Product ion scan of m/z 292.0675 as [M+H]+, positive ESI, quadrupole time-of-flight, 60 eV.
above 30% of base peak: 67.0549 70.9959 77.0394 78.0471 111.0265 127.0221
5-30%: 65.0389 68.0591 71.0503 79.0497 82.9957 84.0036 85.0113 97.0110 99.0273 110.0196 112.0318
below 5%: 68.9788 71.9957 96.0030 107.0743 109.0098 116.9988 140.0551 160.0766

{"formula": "C11H17NO4S2", "groups": "alcohol, methoxy, sulfonamide, thiophene", "smiles": "COCC1(O)CN(S(=O)(=O)c2cc(C)sc2C)C1"}
